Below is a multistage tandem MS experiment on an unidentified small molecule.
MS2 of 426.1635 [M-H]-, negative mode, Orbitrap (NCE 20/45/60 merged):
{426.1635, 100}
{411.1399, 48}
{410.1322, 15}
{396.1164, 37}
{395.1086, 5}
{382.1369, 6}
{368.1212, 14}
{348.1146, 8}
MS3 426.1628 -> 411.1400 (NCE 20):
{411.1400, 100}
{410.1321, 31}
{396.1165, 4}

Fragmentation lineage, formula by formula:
C23H22F2N3O3- -(CH3)-> C22H19F2N3O3-
Formula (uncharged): C23H23F2N3O3
SMILES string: C1CCN(C(=O)c2cc(Nc3ccc(F)c(F)c3)c3cc(OC)c(OC)cc3n2)CC1
Name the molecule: N-(3,4-DIFLUOROPHENYL)-6,7-DIMETHOXY-2-(PIPERIDINE-1-CARBONYL)QUINOLIN-4-AMINE
